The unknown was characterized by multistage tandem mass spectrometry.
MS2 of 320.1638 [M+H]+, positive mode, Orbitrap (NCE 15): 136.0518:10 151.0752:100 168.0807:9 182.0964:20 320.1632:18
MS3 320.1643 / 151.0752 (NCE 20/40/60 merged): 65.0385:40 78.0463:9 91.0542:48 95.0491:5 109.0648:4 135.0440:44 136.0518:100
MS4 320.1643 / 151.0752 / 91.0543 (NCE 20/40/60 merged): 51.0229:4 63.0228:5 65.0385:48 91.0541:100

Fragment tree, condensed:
C21H22NO2+, minus C12H11N gives C9H11O2+, minus C2H4O2 gives C7H7+
What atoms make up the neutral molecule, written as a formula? C21H21NO2
Predicted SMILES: COc1cccc(CNc2ccc3c4c(cccc24)CC3)c1OC
So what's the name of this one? N-(2,3-dimethoxybenzyl)-1,2-dihydroacenaphthylen-5-amine
